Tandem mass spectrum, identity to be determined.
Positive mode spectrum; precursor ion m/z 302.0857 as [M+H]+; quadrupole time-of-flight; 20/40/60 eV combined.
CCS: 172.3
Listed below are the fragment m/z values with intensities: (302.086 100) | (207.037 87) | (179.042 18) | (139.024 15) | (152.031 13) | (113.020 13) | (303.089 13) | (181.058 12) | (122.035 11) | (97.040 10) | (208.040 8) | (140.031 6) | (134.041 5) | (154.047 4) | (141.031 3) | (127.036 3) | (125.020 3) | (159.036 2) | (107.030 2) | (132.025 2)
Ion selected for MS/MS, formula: C14H10F2N5O+
Which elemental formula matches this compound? C14H9F2N5O
Degree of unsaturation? 12
Putative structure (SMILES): O=C(Nc1cnccn1)c1ccn(-c2c(F)cccc2F)n1
